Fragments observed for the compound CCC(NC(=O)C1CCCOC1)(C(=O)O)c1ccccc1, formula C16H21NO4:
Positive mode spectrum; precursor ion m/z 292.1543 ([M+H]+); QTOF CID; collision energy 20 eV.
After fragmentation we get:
m/z, интенсивность, отнесение
134.097, 100, C9H12N+
163.076, 44, C10H11O2+
180.102, 39, C10H14NO2+
246.149, 32, C15H20NO2+
130.087, 28, C6H12NO2+
113.060, 26, C6H9O2+
135.087, 21, 
292.155, 19, C16H22NO4+
85.065, 18, C5H9O+
107.049, 16, C7H7O+
91.054, 4, C7H7+
145.065, 3, C10H9O+
119.086, 2, C9H11+
274.145, 2, C16H20NO3+
117.070, 2, C9H9+
